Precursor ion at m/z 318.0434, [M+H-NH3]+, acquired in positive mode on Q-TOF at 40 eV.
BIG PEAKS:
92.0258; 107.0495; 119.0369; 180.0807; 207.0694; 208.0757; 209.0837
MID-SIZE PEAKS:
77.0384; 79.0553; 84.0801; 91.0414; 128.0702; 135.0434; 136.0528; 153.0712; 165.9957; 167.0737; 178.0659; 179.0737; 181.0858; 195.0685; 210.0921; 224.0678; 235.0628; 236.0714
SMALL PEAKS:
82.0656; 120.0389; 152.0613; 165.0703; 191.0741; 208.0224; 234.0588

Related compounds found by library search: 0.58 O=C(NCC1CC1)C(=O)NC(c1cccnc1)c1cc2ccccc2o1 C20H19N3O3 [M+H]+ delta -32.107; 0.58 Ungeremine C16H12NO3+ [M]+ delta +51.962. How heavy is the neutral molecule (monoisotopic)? 334.0623. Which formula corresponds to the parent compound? C15H14N2O5S. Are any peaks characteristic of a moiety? 77.0384 = phenyl. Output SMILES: Cc1ccc(C(=O)O)cc1S(=O)(=O)Nc1ccccc1C(N)=O. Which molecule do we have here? 3-[(2-carbamoylphenyl)sulfamoyl]-4-methylbenzoic acid.
